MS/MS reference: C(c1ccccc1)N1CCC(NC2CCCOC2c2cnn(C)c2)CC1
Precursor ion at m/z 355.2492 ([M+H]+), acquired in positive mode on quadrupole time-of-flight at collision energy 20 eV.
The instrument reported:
strong (>30%): 165.1026 [C9H13N2O+] 174.1281 [C12H16N+] 355.2497 [C21H31N4O+]
medium (5-30%): 146.0969 [C10H12N+] 172.1126 [C12H14N+] 191.1547 [C12H19N2+]
weak (<5%): 91.0543 [C7H7+] 222.1595 [C12H20N3O+]
Ion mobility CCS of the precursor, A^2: 184.3
